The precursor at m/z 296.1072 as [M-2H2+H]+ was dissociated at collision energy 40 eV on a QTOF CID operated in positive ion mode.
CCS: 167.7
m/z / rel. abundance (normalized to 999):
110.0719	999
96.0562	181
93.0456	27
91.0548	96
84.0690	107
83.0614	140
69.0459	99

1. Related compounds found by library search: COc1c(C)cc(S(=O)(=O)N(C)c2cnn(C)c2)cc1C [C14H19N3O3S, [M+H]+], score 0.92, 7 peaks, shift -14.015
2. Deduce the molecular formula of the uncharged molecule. C18H18FNO2
3. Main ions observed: 110.0719 C7H10O+, 96.0562 C6H8O+, 91.0548 C7H7+
4. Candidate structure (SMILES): O=C(NC1CC2OCCCC12)c1ccc(F)c2ccccc12
5. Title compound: 4-fluoro-N-{2-oxabicyclo[4.2.0]octan-7-yl}naphthalene-1-carboxamide
